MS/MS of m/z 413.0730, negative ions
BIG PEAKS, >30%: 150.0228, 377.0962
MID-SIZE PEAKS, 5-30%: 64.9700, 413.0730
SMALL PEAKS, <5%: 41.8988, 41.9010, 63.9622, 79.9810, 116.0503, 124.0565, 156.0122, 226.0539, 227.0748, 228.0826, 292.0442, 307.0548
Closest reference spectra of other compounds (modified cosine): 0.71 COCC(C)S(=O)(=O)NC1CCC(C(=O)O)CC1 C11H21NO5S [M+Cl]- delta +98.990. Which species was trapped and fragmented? [M+Cl]-. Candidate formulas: C10H23N2O11P (-0.9 ppm), C15H21Cl2FN4O2 (+2.7 ppm), C14H21ClFN4O3P (+3.2 ppm), C18H19FN2O4S (-3.6 ppm), C21H21ClF2S (+4.1 ppm); 75 CHNOPSFCl formulas within 5 ppm. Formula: C18H19FN2O4S. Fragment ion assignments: 377.0962 C18H18FN2O4S-, 150.0228 C4H8NO3S-, 64.9700 HO2S-. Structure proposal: Cc1cc(NC(=O)c2cccc(S(=O)(=O)NC3CCOC3)c2)ccc1F. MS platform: Orbitrap ID-X, MSn scans merged into one pseudo-MS2. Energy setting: stepped or merged NCE 15/20/40/60.
